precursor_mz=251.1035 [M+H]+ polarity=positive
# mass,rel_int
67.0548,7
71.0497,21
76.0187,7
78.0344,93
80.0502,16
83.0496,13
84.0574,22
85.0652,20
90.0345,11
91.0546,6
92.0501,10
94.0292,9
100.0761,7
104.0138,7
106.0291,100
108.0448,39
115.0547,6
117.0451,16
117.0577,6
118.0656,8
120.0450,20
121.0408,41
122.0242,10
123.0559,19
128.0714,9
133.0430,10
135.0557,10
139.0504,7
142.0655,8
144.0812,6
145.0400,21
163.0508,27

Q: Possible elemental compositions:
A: C12H14N2O4 (+3.5 ppm), C12H14F4O (-7.4 ppm), C13H15FN2S (+8.9 ppm); 15 CHNOPSFCl formulas within 10 ppm
Q: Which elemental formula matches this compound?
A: C12H14N2O4
Q: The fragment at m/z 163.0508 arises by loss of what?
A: C4H8O2
Q: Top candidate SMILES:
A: O=C(NCC1CCCO1)c1ccnc(C(=O)O)c1
Q: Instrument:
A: Bruker timsTOF Pro 2
Q: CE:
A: 40 eV
Q: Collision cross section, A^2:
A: 162.9
